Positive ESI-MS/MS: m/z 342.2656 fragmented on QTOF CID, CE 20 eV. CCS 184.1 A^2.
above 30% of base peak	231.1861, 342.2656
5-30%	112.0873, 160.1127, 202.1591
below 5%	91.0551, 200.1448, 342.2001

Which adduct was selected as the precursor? [M+H]+. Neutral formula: C20H31N5. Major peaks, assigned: 231.1861 C15H23N2+, 202.1591 C14H20N+, 160.1127 C11H14N+, 112.0873 C5H10N3+. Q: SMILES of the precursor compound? CCn1c(C)nnc1CNC1C(C)CN(Cc2ccccc2)CC1C.
